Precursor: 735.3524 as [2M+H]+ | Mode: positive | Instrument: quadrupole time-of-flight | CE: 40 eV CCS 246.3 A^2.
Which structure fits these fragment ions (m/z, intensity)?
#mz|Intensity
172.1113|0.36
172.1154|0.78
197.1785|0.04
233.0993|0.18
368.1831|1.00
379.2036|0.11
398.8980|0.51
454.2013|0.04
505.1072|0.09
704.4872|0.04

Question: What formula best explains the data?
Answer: C15H27F2N3O3S
Question: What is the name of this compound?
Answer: N-(4,4-difluorocyclohexyl)-2-(2-methanesulfonamidoethyl)piperidine-1-carboxamide
Question: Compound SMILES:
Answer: C1CC(F)(F)CCC1NC(=O)N1CCCCC1CCNS(C)(=O)=O
